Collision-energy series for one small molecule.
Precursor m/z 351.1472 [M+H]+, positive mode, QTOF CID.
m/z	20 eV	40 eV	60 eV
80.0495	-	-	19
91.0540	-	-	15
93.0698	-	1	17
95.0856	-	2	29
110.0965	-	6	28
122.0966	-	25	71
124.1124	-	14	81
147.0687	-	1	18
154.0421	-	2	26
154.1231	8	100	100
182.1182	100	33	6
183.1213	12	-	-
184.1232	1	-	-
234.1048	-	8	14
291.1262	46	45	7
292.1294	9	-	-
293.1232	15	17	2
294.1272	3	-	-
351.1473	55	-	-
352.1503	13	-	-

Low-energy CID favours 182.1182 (C10H16NO2+), whereas high-energy CID favours 154.1231 (C9H16NO+).
Q: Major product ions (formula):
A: 291.1262 C16H20ClN2O+; 182.1182 C10H16NO2+; 154.1231 C9H16NO+; 154.0421 C8H9ClN+; 124.1124 C8H14N+; 122.0966 C8H12N+; 110.0965 C7H12N+; 95.0856 C7H11+
Q: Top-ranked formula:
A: C18H23ClN2O3
Q: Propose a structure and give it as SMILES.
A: COC(=O)C1C2CCCC2CN1CC(=O)Nc1ccc(Cl)cc1C
